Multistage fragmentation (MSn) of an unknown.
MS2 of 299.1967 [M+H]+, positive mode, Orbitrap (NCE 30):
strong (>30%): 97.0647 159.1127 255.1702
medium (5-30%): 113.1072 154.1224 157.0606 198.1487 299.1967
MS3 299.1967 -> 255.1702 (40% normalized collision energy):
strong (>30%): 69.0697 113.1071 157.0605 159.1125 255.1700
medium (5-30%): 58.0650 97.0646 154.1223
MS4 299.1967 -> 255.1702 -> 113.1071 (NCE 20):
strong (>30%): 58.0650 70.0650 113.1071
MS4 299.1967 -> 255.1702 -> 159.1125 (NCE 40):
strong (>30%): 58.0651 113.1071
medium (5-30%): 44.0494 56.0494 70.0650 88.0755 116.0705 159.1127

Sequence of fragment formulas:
C15H27N2O4+ -(C2H4O)-> C13H23N2O3+ -(C7H10O3)-> C6H13N2+
C15H27N2O4+ -(C2H4O)-> C13H23N2O3+ -(C6H8O)-> C7H15N2O2+
Q: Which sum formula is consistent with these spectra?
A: C15H26N2O4
Q: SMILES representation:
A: C1CN(CC(=O)O)CCCN1C(=O)C1C(C)OC(C)C1C
